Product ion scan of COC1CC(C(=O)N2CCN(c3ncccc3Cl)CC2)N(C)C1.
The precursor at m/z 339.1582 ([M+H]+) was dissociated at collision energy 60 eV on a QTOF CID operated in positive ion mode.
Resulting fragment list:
peak 67.042 8 = C4H5N+
peak 82.066 100 = C5H8N+
peak 114.092 13 = C6H12NO+
Ion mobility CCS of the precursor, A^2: 182.2
